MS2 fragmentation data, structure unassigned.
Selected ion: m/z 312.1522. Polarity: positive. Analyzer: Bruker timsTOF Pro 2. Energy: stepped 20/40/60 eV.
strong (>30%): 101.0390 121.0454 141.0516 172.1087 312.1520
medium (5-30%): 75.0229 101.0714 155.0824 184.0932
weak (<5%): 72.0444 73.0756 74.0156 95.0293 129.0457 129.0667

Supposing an [M+H]+ ion, M works out to 312.1522 - 1.0073 = 311.1449 Da.
My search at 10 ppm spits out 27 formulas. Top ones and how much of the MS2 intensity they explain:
C15H19F2N3O2 +1.3 ppm, 100%
C10H17N9O3 -1.6 ppm, 99%
C11H26N3O3PS +5.4 ppm, 68%
Checked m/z 95.0293 again - fits C6H4F+ under C15H19F2N3O2, nothing fits under C10H17N9O3.
Result: C15H19F2N3O2 explains the most MS/MS signal at +1.3 ppm, RDBE 7.
Diagnostic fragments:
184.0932 C10H12F2N+, loss of C5H8N2O2
172.1087 C7H14N3O2+, loss of C8H6F2
155.0824 C7H11N2O2+, loss of C8H9F2N
141.0516 C8H7F2+, loss of C7H13N3O2
101.0714 C4H9N2O+, loss of C11H11F2NO
101.0390 C8H5+, loss of C7H15F2N3O2
95.0293 C6H4F+, loss of C9H16FN3O2
75.0229 C6H3+, loss of C9H17F2N3O2
Which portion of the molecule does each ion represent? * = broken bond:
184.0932 *CN(C)C(C)c1cc(F)ccc1F
172.1087 *N(C)CC(=O)N1CCNC(=O)C1
141.0516 *C(C)c1cc(F)ccc1F
101.0714 *N1CCNC(=O)C1
The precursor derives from 4-(2-{[1-(2,5-difluorophenyl)ethyl](methyl)amino}acetyl)piperazin-2-one (C15H19F2N3O2), SMILES CC(c1cc(F)ccc1F)N(C)CC(=O)N1CCNC(=O)C1.
